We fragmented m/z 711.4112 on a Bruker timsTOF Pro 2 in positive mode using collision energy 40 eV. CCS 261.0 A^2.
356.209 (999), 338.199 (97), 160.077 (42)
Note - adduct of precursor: [2M+H]+. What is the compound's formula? C19H25N5O2. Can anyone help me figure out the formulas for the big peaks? 356.209 C19H26N5O2+; 338.199 C19H24N5O+; 160.077 C10H10NO+. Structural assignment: Cc1ccc(C(=O)NCC2CC(c3nncn3C)CC2O)c(C2CC2)n1.
